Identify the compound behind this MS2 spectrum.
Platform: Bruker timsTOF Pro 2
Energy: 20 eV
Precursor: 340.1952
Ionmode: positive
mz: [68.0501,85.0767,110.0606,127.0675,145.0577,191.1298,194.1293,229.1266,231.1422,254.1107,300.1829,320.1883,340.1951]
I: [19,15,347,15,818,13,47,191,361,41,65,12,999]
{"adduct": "[M+H]+", "formula": "C16H23F2N5O", "groups": "tertiary amine; piperazine; pyrazole", "smiles": "Cc1noc(C)c1CN1CCN(Cc2cn(C)nc2C(F)F)CC1"}
